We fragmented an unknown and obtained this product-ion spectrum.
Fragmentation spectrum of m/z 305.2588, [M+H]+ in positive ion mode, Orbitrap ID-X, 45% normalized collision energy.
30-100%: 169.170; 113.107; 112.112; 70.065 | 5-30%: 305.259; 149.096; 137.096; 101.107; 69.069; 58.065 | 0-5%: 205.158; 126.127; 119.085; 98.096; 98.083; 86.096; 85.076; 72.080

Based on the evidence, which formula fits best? C19H32N2O. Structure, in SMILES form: Cc1ccc(C)c(OCCCCCN2CCN(C)CC2)c1C.
